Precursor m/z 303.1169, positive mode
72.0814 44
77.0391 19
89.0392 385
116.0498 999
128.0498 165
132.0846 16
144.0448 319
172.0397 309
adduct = [M+H]+
formula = C16H18N2O2S
precursor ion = C16H19N2O2S+
fragments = 172.0397 C10H6NO2+; 144.0448 C9H6NO+; 128.0498 C9H6N+; 116.0498 C8H6N+; 72.0814 C4H10N+
smiles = CC1(C)CN(C(=O)c2c[nH]c3ccccc3c2=O)CCS1
instrument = Bruker timsTOF Pro 2
collision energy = 60 eV
ccs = 170.1
